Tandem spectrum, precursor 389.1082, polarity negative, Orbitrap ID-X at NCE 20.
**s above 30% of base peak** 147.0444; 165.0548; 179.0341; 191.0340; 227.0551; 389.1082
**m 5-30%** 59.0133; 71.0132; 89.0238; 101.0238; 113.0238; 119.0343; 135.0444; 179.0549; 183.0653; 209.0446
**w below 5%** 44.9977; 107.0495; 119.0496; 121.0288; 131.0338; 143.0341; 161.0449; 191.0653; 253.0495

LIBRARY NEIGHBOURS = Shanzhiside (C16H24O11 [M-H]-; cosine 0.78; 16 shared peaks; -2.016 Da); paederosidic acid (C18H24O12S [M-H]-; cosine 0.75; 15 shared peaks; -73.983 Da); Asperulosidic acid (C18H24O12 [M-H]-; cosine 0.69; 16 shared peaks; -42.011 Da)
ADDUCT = [M-H]-
FORMULA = C16H22O11
DIAGNOSTIC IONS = 59.0133 = acetate or sugar cross-ring ion
NP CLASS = Terpenoids > Monoterpenoids
SMILES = O=C(O)C1=COC(OC2OC(CO)C(O)C(O)C2O)C2C1C=CC2(O)CO
NAME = Monotropein
REPORTED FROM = Pyrola elliptica, Galium mollugo and 18 more
